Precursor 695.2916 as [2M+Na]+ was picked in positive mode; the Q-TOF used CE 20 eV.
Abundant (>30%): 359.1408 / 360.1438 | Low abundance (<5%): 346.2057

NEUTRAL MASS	336.1508
FORMULA	C17H24N2O3S
PRECURSOR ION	C34H48N4NaO6S2+
